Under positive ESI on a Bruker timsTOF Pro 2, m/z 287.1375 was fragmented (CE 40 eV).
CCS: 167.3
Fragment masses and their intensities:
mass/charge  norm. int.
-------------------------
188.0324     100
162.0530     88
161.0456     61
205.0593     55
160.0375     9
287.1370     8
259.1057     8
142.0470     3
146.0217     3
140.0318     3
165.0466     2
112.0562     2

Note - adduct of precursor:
[M+H]+
Neutral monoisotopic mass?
286.1293
Precursor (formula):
C14H18F3N2O+
Write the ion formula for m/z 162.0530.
C7H7F3N+
Which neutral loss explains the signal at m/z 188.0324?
C6H13N
Top-ranked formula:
C14H17F3N2O
Which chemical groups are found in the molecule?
amide, pyridine, trifluoromethyl
In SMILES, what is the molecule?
CCC1(NC(=O)Cc2cnccc2C(F)(F)F)CCC1
